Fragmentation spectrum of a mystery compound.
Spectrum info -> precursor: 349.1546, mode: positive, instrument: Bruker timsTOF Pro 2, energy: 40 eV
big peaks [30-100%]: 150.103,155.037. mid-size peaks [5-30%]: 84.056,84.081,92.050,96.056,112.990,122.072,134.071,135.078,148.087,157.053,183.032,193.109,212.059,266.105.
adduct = [M+H]+
formula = C16H21ClN6O
smiles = Cc1nc(C2CCCCN2C(=O)c2nc(C(C)C)ncc2Cl)n[nH]1
